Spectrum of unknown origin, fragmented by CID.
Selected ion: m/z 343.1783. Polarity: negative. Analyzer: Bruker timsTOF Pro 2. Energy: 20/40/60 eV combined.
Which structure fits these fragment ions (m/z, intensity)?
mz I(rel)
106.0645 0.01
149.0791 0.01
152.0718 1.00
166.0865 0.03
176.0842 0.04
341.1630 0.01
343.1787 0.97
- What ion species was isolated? [M-H]-
- Can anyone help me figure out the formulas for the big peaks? 176.0842 C9H10N3O-; 166.0865 C9H12NO2-; 152.0718 C8H10NO2-
- What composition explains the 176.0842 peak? C9H10N3O-
- Anyone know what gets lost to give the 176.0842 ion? C9H13NO2
- Formula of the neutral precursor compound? C18H24N4O3
- Substructures: amide; imide; pyridine
- Tentative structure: CN(C)c1cc(CNC(=O)CN2C(=O)C3CCCCC3C2=O)ccn1
- Compound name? N-{[2-(dimethylamino)pyridin-4-yl]methyl}-2-(1,3-dioxo-octahydro-1H-isoindol-2-yl)acetamide
